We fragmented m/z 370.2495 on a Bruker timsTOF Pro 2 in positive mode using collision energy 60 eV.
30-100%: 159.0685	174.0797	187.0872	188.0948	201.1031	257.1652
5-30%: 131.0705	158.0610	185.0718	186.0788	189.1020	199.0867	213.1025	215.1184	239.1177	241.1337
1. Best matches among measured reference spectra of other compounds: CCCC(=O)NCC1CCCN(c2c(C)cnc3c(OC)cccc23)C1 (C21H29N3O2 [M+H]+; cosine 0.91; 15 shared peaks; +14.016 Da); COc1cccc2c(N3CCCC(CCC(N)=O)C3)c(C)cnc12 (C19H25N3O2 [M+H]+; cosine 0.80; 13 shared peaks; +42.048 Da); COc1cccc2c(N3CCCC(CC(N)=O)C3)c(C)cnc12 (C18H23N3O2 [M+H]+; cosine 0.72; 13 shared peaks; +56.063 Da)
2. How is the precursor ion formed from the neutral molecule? [M+H]+
3. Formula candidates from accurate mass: C14H33ClFN7O (+0.8 ppm), C22H31N3O2 (+1.6 ppm), C17H29F2N7 (-8.2 ppm); 32 CHNOPSFCl formulas within 10 ppm
4. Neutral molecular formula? C22H31N3O2
5. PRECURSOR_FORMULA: C22H32N3O2+
6. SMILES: c1(OC)cccc2c(N3CCCC(CNC(=O)C(C)(C)C)C3)c(C)cnc12
